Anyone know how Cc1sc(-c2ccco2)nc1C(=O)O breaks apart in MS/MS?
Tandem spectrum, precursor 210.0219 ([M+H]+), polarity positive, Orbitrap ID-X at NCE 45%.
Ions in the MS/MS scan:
m/z (Th)	210.0219	182.0270	181.0191	166.0321	164.0164	138.0371	137.0293	136.0215	123.0136	105.0572	94.0651	73.0105
RA	0.18	0.37	0.06	0.10	0.10	1.00	0.21	0.11	0.33	0.10	0.10	0.06
assignment	C9H8NO3S+	C8H8NO2S+	C8H7NO2S+	C8H8NOS+	C8H6NOS+	C7H8NS+	C7H7NS+	C7H6NS+	C6H5NS+	-	-	-
